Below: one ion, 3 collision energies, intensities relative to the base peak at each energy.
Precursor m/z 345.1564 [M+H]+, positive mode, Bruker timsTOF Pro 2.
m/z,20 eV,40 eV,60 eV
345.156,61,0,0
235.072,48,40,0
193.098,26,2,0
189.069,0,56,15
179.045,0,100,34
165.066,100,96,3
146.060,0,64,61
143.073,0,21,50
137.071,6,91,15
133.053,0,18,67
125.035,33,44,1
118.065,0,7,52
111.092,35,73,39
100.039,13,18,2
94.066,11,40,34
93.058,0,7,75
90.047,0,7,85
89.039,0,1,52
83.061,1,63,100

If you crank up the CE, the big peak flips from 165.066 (C8H9N2O2+) to 83.061 (C4H7N2+).
Assign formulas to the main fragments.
193.098 C10H13N2O2+, 179.045 C8H7N2O3+, 165.066 C8H9N2O2+, 146.060 C9H8NO+, 143.073 C10H9N+, 137.071 C7H9N2O+, 125.035 C5H5N2O2+, 118.065 C8H8N+
Formula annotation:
C17H20N4O4
SMILES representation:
Cc1ccc([N+](=O)[O-])cc1NC(=O)CCc1nc(C2CCCC2)no1
Identified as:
3-(3-cyclopentyl-1,2,4-oxadiazol-5-yl)-N-(2-methyl-5-nitrophenyl)propanamide
